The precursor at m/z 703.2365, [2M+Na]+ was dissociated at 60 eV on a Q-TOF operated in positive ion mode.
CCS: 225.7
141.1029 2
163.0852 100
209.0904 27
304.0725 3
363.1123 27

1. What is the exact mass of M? 340.1235
2. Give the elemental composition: C16H18F2N2O4
3. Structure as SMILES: CNC(=O)C1CCC(C(=O)O)N(C(=O)Cc2cccc(F)c2F)C1
